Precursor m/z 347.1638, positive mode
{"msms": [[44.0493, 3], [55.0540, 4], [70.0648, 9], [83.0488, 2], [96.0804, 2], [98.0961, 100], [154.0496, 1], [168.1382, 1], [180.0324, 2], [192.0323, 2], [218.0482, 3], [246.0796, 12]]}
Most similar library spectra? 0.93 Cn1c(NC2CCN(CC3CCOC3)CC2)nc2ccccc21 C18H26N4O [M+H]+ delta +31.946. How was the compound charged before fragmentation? [M+H]+. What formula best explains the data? C18H23ClN4O. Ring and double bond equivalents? 9. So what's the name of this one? 6-chloro-N-{1-[(oxolan-3-yl)methyl]piperidin-4-yl}-1,8-naphthyridin-2-amine. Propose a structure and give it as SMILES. Clc1cnc2nc(NC3CCN(CC4CCOC4)CC3)ccc2c1. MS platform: Orbitrap ID-X. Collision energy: NCE 45%.
